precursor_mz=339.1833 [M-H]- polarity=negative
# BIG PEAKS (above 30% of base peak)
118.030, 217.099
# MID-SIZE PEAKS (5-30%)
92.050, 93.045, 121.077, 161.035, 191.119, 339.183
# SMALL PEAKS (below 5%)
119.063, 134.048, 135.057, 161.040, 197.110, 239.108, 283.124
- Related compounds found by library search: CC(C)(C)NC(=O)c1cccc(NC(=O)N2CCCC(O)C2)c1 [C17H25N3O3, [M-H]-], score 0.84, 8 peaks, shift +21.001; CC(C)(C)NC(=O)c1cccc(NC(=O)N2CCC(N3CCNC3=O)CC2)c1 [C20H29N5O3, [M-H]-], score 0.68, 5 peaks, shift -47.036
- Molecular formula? C19H24N4O2
- Assigned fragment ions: 217.099 C12H13N2O2-; 191.119 C11H15N2O-; 118.030 C7H4NO-
- m/z 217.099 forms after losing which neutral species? C7H10N2
- Annotation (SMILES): CCc1nc(C)ncc1C(=O)Nc1ccc(C(=O)NC(C)(C)C)cc1
- Instrument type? Bruker timsTOF Pro 2
- Energy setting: 40 eV
- Collision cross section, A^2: 197.9
